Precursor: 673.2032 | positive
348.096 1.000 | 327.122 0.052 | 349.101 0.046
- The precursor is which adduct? [2M+Na]+
- Based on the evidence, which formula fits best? C15H17F2N3OS
- Instrument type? Bruker timsTOF Pro 2
- CE: stepped 20/40/60 eV
- CCS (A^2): 242.6
